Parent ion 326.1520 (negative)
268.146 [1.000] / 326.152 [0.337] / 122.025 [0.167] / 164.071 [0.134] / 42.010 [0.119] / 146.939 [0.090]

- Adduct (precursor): [M-H]-
- Theoretical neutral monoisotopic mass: 327.1583
- Possible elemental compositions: C12H27Cl2N5O (0.0 ppm), C13H24F3N3OS (+0.2 ppm), C15H22FN3O4 (-0.5 ppm), C9H23FN7O3P (+2.7 ppm), C18H21N3O3 (+3.0 ppm); 17 CHNOPSFCl formulas within 5 ppm
- Which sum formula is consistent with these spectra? C18H21N3O3
- Annotated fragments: 268.146 C16H18N3O-; 164.071 C9H10NO2-; 122.025 C6H4NO2-
- Fragment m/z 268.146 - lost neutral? C2H2O2
- In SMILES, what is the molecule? c1cc(C)ccc1OCC(=O)NCCCNC(=O)c1cccnc1
- Instrument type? Orbitrap ID-X
- Which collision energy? 20% (normalized)
